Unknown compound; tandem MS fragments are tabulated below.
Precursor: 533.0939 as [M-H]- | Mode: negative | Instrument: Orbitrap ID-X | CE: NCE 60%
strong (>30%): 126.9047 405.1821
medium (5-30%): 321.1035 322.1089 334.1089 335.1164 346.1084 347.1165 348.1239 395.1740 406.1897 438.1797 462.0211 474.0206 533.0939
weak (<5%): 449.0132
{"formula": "C25H23IN6", "name": "ortho-iodoHoechst 33258", "smiles": "CN1CCN(c2ccc3nc(-c4ccc5nc(-c6ccccc6I)[nH]c5c4)[nH]c3c2)CC1"}
